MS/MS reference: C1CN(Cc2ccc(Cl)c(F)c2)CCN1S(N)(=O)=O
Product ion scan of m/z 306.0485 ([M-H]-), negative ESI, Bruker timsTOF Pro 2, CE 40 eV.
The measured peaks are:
  77.966(96)
  78.974(100)
  79.981(17)
  148.058(7)
  150.010(8)
  306.050(14)
CCS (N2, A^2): 173.3
